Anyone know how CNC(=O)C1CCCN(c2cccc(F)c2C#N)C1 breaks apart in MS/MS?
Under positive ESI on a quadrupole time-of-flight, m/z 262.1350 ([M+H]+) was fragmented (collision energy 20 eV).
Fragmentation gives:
{"ms2": [[262.1360, 422, "C14H17FN3O+"], [244.1251, 53, "C14H15FN3+"], [231.0937, 216, "C13H12FN2O+"], [203.0987, 1000, "C12H12FN2+"]]}
